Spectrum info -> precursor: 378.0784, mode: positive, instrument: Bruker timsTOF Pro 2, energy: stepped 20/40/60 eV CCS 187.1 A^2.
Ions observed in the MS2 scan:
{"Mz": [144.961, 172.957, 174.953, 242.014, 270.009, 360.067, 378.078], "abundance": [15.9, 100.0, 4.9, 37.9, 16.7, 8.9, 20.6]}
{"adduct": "[M+H]+", "formula": "C18H17Cl2N3O2", "fragments": "360.067 C18H16Cl2N3O+, 270.009 C12H10Cl2NO2+, 242.014 C11H10Cl2NO+, 172.957 C7H3Cl2O+, 144.961 C6H3Cl2+", "neutral_losses": "H2O (water) to 360.067", "groups": "amide, benzene ring, pyridine, pyrrolidine, aryl chloride", "name": "1-(3,4-dichlorobenzoyl)-N-[(pyridin-2-yl)methyl]pyrrolidine-2-carboxamide", "smiles": "Clc1ccc(C(=O)N2CCCC2C(=O)NCc2ccccn2)cc1Cl"}
